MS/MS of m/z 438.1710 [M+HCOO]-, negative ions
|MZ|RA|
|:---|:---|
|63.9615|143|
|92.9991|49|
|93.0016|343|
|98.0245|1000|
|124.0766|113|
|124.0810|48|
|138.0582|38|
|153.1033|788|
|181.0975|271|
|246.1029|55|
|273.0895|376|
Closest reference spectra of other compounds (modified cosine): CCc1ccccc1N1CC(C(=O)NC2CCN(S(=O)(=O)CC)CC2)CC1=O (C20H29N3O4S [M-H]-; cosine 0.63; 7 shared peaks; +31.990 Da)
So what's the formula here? C19H27N3O4S
MS2 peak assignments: 181.0975 C9H13N2O2-, 153.1033 C8H13N2O-, 98.0245 C4H4NO2-, 93.0016 C2H5O2S-, 63.9615 O2S-
Structure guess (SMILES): N(C(=O)C1CC(=O)N(c2ccc(C)cc2)C1)C1CCN(S(=O)(=O)CC)CC1
Title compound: N-[1-(ethanesulfonyl)piperidin-4-yl]-1-(4-methylphenyl)-5-oxopyrrolidine-3-carboxamide
Which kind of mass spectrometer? Bruker timsTOF Pro 2
Collision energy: 60 eV
Collision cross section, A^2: 207.1
